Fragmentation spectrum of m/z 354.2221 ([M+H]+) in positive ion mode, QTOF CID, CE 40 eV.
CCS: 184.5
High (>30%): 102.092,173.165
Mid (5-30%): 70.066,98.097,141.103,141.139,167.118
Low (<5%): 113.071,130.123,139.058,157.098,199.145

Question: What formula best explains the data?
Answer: C18H31N3O2S
Question: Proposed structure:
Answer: CCC1CN(C(=O)NCC(C)(C)c2cccs2)CCN1CCOC
